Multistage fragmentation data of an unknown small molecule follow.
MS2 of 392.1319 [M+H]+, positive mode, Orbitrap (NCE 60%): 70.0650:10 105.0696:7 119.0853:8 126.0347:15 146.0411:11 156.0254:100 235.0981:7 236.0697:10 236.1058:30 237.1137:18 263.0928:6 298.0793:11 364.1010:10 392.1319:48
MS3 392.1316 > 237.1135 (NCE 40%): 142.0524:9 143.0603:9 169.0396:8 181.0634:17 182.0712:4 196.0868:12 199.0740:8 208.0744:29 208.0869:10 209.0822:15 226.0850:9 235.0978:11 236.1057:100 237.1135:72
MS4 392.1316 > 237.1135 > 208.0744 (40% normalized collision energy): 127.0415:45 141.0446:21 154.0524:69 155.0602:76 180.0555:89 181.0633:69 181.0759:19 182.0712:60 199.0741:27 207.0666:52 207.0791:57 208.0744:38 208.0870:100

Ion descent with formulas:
C21H16F2N5O+ -(C7H3F2NO)-> C14H13N4+ -(C2H5)-> C12H8N4+
1. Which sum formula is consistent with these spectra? C21H15F2N5O
2. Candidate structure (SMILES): Nc1ccc(F)c(C(=O)c2c[nH]c3ncc(-c4cnc(C5CC5)nc4)cc23)c1F
